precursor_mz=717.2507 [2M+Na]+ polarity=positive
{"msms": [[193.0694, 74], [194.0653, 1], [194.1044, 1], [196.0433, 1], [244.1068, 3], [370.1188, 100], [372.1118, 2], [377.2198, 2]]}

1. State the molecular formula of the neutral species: C17H21N3O3S
2. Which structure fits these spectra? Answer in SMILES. O=C(c1csc(C2CCCCC2)c1)N1CCOCC1c1ncon1
3. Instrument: Bruker timsTOF Pro 2
4. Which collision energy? 60 eV
5. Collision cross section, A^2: 268.9
